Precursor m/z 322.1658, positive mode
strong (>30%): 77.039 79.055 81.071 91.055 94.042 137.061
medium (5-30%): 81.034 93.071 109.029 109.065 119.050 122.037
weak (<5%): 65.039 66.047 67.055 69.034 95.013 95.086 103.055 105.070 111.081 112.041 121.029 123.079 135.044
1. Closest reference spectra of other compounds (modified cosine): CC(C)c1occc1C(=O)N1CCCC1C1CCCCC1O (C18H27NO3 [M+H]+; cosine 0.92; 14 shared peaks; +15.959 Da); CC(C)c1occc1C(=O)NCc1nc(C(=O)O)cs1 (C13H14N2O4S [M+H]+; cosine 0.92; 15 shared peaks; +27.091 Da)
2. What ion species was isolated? [M+H]+
3. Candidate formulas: C18H27NS2 (+0.1 ppm), C10H21ClFN9 (-2.3 ppm), C17H23NO5 (+2.8 ppm), C7H22ClF2N9O (-5.8 ppm); 24 CHNOPSFCl formulas within 10 ppm
4. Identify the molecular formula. C17H23NO5
5. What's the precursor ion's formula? C17H24NO5+
6. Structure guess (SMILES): C1C(C(=O)O)CC12CC(NC(=O)c1ccoc1C(C)C)CCO2
7. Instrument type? Bruker timsTOF Pro 2
8. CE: 60 eV
9. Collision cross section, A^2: 180.0
